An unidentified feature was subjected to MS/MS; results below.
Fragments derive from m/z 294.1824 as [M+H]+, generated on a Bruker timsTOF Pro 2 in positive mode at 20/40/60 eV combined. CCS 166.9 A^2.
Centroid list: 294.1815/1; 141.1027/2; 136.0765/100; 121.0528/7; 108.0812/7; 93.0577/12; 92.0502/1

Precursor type [M+H]+; M(neutral) = 294.1824 - 1.0073 = 293.1751 Da.
Of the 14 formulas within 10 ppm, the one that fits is C15H23N3O3 (+4.0 ppm, RDBE 6).
Explaining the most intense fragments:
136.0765 C8H10NO+, loss of C7H14N2O2
121.0528 C7H7NO+, loss of C8H17N2O2
108.0812 C7H10N+, loss of C8H14N2O3
93.0577 C6H7N+, loss of C9H17N2O3
Bond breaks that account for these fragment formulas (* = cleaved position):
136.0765 *C(=O)c1ccn(C)c1CC
108.0812 *c1ccn(C)c1CC
ID: CCc1c(C(=O)N2CCCC(O)(CC(N)=O)C2)ccn1C  FORMULA: C15H23N3O3
